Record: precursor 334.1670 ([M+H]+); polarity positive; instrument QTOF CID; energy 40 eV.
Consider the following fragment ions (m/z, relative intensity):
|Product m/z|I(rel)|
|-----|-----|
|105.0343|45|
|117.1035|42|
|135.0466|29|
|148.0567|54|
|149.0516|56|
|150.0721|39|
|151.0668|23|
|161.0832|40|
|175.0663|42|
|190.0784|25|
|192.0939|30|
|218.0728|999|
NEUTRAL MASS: 333.1601
PRECURSOR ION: C16H21FN5O2+
FRAGMENTS: 218.0728 C11H9FN3O+; 175.0663 C10H8FN2+; 117.1035 C5H13N2O+
FORMULA: C16H20FN5O2
RDBE: 9
GROUPS: amide, urea, benzene ring, pyrazole, aryl fluoride
SMILES: CCCNC(=O)CNC(=O)Nc1cc(C)n(-c2cccc(F)c2)n1
